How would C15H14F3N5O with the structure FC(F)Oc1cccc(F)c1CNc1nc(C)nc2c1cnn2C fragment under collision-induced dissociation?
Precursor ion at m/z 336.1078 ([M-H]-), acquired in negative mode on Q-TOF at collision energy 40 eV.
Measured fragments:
[162.0789 | 100 / 121.0524 | 6 / 111.0253 | 3]
CCS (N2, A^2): 174.1
